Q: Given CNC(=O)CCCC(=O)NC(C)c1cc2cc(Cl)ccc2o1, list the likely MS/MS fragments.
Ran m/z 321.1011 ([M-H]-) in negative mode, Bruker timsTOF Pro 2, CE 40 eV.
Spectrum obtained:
intense (> 30 %):
153.0115 [C8H6ClO-], 194.0378 [C10H9ClNO-]
moderate (5–30 %):
150.9956 [C8H4ClO-], 178.0056 [C9H5ClNO-]
faint (≤ 5 %):
112.0402 [C5H6NO2-], 117.0342 [C8H5O-], 177.0112 [C10H6ClO-]
CCS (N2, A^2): 181.4
